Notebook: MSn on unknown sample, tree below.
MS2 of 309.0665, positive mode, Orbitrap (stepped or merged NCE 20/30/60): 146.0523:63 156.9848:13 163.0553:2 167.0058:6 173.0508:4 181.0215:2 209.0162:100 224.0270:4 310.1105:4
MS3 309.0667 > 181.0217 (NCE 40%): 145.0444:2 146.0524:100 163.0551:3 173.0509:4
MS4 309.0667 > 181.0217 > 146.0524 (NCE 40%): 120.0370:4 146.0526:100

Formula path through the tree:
C12H11ClFN6O+ -(C2H4N6O)-> C10H7ClF+ -(Cl)-> C10H7F+
Adduct: [M+H]+
Formula: C12H10ClFN6O
Smiles: Nc1nnnn1NCc1ccc(-c2ccc(F)c(Cl)c2)o1
